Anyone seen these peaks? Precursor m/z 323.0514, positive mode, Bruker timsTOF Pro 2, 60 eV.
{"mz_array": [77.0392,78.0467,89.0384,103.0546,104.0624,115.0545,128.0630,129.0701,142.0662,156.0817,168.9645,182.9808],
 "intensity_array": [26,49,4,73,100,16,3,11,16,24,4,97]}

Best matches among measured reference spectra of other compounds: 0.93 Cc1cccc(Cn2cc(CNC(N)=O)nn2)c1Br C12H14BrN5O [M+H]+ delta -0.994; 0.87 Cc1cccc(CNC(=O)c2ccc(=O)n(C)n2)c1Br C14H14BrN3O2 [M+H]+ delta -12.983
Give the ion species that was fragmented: [M+H]+
Predicted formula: C13H15BrN4O
How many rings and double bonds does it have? 8
Which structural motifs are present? amide; benzene ring; aryl bromide
Annotation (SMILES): CC(=O)NCc1cn(Cc2cccc(C)c2Br)nn1
